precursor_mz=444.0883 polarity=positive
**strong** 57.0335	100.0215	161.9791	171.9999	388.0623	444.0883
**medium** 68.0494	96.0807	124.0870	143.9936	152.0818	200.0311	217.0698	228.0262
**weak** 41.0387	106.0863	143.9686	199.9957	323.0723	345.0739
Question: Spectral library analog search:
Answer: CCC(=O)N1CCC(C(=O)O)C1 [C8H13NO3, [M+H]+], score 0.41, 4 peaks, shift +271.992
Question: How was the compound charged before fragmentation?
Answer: [M+H]+
Question: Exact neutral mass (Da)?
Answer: 443.0810
Question: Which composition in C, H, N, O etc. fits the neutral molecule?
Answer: C16H16F3N7OS2
Question: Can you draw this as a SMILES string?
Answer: CCC(=O)N(c1nnc(Sc2nn3c(C(F)(F)F)nnc3c(C)c2C)s1)C1CC1
Question: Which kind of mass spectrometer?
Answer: Orbitrap ID-X
Question: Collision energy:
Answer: 20% (normalized)
